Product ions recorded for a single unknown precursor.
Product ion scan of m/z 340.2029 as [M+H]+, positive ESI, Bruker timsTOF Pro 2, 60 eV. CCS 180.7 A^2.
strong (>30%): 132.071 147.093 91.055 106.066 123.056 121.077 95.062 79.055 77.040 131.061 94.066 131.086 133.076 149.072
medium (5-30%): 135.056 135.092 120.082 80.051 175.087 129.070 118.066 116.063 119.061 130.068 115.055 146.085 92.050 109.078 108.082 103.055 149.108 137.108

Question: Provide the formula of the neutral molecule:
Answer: C20H25N3O2
Question: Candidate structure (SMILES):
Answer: CC1c2ccccc2CCN1C(=O)c1cn(C)nc1C1CCOCC1
